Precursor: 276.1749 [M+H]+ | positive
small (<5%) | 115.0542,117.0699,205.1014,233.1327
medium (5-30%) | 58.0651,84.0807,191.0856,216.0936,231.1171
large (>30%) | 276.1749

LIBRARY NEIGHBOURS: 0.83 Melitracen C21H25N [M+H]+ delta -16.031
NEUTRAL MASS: 275.1674
FORMULA: C20H21N
NEUTRAL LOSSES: C2H7N (dimethylamine or ethylamine) to 231.1171
CLASS: Benzenoids > Dibenzocycloheptenes
NAME: cyclobenzaprine
SMILES: CN(C)CCC=C1c2ccccc2C=Cc2ccccc21
INSTRUMENT: Orbitrap ID-X
COLLISION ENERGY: NCE 20
